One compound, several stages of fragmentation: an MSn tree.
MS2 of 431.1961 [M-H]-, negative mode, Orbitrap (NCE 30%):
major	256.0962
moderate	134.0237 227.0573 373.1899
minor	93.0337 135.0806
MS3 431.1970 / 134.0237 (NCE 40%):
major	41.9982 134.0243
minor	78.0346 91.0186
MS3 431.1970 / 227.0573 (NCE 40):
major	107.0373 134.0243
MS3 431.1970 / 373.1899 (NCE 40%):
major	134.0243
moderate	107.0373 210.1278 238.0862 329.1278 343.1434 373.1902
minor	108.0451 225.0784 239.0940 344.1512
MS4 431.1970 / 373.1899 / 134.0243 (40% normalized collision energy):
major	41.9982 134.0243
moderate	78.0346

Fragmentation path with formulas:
C26H27N2O4-, minus C19H23NO2 gives C7H4NO2-
C26H27N2O4-, minus C13H18NO gives C13H9NO3-
C26H27N2O4-, minus C2H2O2 gives C24H25N2O2-, minus C17H21N gives C7H4NO2-
Q: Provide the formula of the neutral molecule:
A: C26H28N2O4
Q: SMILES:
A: CCOc1ccccc1NC(=O)c1ccc(OCC(=O)Nc2ccccc2C(C)C)cc1
